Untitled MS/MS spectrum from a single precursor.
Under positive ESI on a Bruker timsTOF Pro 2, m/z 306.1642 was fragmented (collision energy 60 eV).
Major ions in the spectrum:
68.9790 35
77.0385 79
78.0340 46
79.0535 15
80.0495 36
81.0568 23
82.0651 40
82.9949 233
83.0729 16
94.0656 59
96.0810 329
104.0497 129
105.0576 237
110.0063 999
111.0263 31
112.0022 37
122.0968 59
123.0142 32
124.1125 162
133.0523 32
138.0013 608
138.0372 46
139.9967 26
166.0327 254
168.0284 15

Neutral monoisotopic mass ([M+H]+): 306.1642 - 1.0073 = 305.1569 Da
Formula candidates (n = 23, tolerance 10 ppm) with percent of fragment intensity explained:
C13H24FN3O2S -1.3 ppm, 67%
C16H23N3OS +2.4 ppm, 96%
C9H20FN9S +7.5 ppm, 72%
C16H23N3OS was retained as the molecular formula: +2.4 ppm, RDBE 7, best fragment agreement.
MS2 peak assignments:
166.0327 C8H8NOS+, loss of C8H16N2
138.0013 C6H4NOS+, loss of C10H20N2
124.1125 C8H14N+, loss of C8H10N2OS
110.0063 C5H4NS+, loss of C11H20N2O
105.0576 C7H7N+, loss of C9H17N2OS
96.0810 C6H10N+, loss of C10H14N2OS
77.0385 C6H5+, loss of C10H19N3OS
Each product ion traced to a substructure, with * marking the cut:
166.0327 *C(=O)c1ccc(SCC)nc1
138.0013 *Sc1ccc(C(*)=O)cn1
124.1125 *C1CCN2CCCCC12
110.0063 *Sc1ccc(*)cn1
Final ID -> CCSc1ccc(C(=O)NC2CCN3CCCCC23)cn1 | C16H23N3OS
